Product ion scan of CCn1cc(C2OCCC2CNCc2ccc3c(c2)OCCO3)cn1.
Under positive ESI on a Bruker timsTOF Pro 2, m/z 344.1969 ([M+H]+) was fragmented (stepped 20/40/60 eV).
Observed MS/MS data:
77.039 7 C6H5+
91.054 2 C7H7+
93.070 2 C7H9+
105.033 3 C7H5O+
121.065 5 C8H9O+
123.044 9 C7H7O2+
131.049 2 C9H7O+
149.060 100 C9H9O2+
167.119 16 C9H15N2O+
315.171 4 C18H23N2O3+
344.196 4 C19H26N3O3+
